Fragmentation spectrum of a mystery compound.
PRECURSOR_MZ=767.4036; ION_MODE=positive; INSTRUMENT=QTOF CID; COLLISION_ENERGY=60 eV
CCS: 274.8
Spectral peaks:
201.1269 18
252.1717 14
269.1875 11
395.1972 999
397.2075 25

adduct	[2M+Na]+
neutral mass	372.2074
precursor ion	C38H50F2N12NaO2+
formula	C19H25FN6O
smiles	CCC(NC1CCN(c2nc(C(N)=O)nc(C)c2C)C1)c1ccc(F)cn1
